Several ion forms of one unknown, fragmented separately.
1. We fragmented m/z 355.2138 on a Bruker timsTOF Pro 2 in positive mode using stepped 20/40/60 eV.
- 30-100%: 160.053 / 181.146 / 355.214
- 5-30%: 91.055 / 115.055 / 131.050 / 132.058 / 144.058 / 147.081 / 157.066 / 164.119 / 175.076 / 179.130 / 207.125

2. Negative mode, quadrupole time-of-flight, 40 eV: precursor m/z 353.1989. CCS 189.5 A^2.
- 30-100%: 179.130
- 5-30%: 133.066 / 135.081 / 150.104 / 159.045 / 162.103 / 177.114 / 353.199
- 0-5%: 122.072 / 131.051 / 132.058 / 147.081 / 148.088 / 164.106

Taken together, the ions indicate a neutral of 354.2065 from 355.2138 as [M+H]+, 354.2062 from 353.1989 as [M-H]-.
FORMULA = C20H26N4O2
FRAGMENTS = from the [M-H]- precursor, 179.130 C9H15N4-, 177.114 C9H13N4-, 162.103 C9H12N3-, 150.104 C8H12N3-, 135.081 C9H11O-
SMILES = CCc1nc(C2CCN(C(=O)C3CC3c3cccc(OC)c3)CC2)n[nH]1
NAME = 4-(5-ethyl-1H-1,2,4-triazol-3-yl)-1-[2-(3-methoxyphenyl)cyclopropanecarbonyl]piperidine
